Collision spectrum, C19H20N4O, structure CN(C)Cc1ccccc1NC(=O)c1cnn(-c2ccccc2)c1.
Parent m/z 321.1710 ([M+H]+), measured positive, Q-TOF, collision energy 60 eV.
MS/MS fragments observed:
above 30% of base peak: 116.050, 132.045, 171.056 | 5-30%: 77.039, 89.039, 104.050, 115.055, 129.046, 142.053, 143.061, 144.045, 145.041
Ion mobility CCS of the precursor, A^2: 182.2
